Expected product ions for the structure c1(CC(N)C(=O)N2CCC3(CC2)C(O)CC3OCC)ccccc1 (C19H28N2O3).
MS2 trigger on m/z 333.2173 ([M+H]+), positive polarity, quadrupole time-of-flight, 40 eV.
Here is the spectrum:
77.0393 4 <C6H5+> / 91.0549 4 <C7H7+> / 93.0703 10 <C7H9+> / 95.0860 2 <C7H11+> / 103.0546 13 <C8H7+> / 111.0811 3 <C7H11O+> / 120.0812 100 <C8H10N+> / 122.0968 20 <C8H12N+> / 124.1125 3 <C8H14N+> / 140.1077 6 <C8H14NO+> / 168.1385 2 <C10H18NO+> / 186.1492 54 <C10H20NO2+>
Collision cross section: 184.6
